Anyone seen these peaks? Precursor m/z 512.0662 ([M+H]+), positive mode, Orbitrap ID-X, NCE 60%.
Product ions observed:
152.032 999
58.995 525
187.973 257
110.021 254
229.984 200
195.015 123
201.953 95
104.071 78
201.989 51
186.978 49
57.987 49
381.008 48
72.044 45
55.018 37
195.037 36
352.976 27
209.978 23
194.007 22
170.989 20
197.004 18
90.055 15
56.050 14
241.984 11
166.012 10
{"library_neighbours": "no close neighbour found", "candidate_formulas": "C19H18ClF4N3O5S (-0.5 ppm), C14H19Cl2F4N7O3S (+1.2 ppm), C24H8F3N9S (+2.7 ppm), C18H15F5N3O7P (+4.2 ppm); 276 CHNOPSFCl formulas within 5 ppm", "formula": "C19H18ClF4N3O5S", "fragments": "186.978 C8H5ClFS+; 104.071 C4H10NO2+; 72.044 C3H6NO+; 58.995 C2H3S+; 57.987 C2H2S+", "smiles": "COC(=O)CCNC(=O)C(C)Sc1cc(-n2c(=O)cc(C(F)(F)F)n(C)c2=O)c(F)cc1Cl", "name": "Tiafenacil"}
